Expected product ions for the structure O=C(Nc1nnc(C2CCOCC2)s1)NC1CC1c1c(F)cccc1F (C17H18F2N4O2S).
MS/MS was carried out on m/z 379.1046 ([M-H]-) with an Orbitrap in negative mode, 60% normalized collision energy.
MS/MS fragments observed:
- 41.014, int 184 = CHN2-
- 41.998, int 191 = CNO-
- 45.975, int 28
- 57.975, int 861
- 72.986, int 1000
- 93.045, int 62
- 144.045, int 63
- 146.040, int 28
- 184.054, int 132
